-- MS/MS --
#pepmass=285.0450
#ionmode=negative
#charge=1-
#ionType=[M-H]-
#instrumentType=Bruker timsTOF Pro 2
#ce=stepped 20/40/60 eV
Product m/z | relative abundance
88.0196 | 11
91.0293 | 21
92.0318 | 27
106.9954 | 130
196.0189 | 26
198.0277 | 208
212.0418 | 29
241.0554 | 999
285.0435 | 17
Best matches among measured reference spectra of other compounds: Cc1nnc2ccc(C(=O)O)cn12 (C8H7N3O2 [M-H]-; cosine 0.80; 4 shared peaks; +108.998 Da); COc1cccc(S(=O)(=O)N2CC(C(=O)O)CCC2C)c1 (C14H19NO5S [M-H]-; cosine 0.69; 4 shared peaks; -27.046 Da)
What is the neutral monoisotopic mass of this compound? 286.0524
Which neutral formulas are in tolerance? C13H10N4O2S (-0.6 ppm), C8H11ClN8S (+2.4 ppm), C9H12F2O8 (+7.9 ppm); 48 CHNOPSFCl formulas within 10 ppm
From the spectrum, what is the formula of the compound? C13H10N4O2S
Double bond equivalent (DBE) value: 11
Substructures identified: carboxylic acid, benzene ring, thiazole
Elucidated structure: Cn1nncc1C=Cc1nc2ccc(C(=O)O)cc2s1
